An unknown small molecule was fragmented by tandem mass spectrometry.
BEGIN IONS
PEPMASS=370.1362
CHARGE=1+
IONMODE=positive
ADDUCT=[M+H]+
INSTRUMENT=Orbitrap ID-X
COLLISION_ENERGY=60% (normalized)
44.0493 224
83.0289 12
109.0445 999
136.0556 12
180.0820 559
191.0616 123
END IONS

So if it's [M+H]+, the molecule itself is 370.1362 - 1.0073 = 369.1289 Da.
Accurate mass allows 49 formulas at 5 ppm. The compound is C20H17F2N3O2 (+0.1 ppm, 13 rings plus double bonds).
Explaining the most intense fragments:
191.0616 C10H8FN2O+, loss of C10H10FNO
180.0820 C10H11FNO+, loss of C10H7FN2O
109.0445 C7H6F+, loss of C13H12FN3O2; fluorobenzyl
44.0493 C2H6N+, loss of C18H12F2N2O2
Suggested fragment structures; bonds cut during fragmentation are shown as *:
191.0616 *Oc1ccc(-c2ccc(F)cc2)nn1
180.0820 *CCNC(=O)Cc1ccc(F)cc1
109.0445 *Cc1ccc(F)cc1
The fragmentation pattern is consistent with O=C(Cc1ccc(F)cc1)NCCOc1ccc(-c2ccc(F)cc2)nn1, formula C20H17F2N3O2.
